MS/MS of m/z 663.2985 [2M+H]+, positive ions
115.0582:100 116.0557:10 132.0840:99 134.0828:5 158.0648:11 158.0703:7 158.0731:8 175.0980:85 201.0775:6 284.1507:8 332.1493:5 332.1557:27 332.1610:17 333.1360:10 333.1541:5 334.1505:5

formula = C16H21N5OS
smiles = CSC1CCCC1NC(=O)NCc1cccc(-n2cncn2)c1
instrument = Bruker timsTOF Pro 2
collision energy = 40 eV
ccs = 247.8
